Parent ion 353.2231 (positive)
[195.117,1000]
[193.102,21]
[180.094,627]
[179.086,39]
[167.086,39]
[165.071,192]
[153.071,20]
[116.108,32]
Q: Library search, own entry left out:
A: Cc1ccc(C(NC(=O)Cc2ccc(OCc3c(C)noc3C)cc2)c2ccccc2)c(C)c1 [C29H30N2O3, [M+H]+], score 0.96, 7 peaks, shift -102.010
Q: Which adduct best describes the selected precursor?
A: [M+H]+
Q: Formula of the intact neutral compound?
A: C22H28N2O2
Q: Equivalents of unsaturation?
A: 10
Q: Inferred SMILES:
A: Cc1cccc(C(NC(=O)N2CCCC(CO)C2)c2cccc(C)c2)c1
Q: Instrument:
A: Bruker timsTOF Pro 2
Q: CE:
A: 40 eV
Q: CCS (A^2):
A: 189.7
